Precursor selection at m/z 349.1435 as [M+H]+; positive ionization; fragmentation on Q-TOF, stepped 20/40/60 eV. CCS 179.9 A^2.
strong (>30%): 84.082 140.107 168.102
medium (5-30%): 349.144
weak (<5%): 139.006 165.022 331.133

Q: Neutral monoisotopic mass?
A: 348.1353
Q: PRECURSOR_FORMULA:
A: C17H22ClN4O2+
Q: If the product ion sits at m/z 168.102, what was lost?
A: C8H8ClN3
Q: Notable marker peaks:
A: 84.082 = tetrahydropyridinium (piperidine type)
Q: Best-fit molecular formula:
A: C17H21ClN4O2
Q: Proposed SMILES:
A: CCC(=O)N1CCCCC1C(=O)NCc1cn2cc(Cl)ccc2n1
